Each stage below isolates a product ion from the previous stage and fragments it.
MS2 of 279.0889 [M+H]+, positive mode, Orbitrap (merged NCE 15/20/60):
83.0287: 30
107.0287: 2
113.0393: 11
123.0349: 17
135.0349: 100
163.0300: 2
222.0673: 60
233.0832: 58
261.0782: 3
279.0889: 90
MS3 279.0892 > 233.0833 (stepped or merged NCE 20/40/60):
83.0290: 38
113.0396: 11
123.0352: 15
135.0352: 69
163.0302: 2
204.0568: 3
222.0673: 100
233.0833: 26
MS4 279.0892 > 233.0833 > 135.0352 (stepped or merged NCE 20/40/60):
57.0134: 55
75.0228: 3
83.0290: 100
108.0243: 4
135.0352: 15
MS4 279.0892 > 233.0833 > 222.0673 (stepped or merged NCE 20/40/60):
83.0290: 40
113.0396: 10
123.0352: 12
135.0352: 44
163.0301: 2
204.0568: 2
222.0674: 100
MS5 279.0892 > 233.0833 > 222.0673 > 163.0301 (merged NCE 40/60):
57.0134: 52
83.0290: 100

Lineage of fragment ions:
C12H12FN4O3+ -(CH2O2)-> C11H10FN4O+
Identify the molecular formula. C12H11FN4O3
Compound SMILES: c1(C)nc(C(=O)NCC(=O)O)nn1-c1ccc(F)cc1
